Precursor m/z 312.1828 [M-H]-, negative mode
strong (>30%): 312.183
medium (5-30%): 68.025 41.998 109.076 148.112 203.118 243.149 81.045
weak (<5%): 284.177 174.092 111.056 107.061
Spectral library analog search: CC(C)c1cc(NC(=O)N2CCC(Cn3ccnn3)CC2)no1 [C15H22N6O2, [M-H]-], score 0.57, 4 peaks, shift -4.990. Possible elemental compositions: C13H28FNO6 (0.0 ppm), C17H23N5O (-0.6 ppm), C17H31NS2 (+0.9 ppm), C9H27N7O3S (+1.5 ppm); 9 CHNOPSFCl formulas within 5 ppm. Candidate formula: C17H23N5O. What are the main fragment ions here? 203.118 C12H15N2O-, 148.112 C10H14N-, 109.076 C6H9N2-, 68.025 C2H2N3-, 41.998 CNO-. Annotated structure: CC(C)(C)c1ccc(NC(=O)N2CC(Cn3ccnn3)C2)cc1. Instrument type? Orbitrap ID-X. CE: NCE 20/45/60 merged.
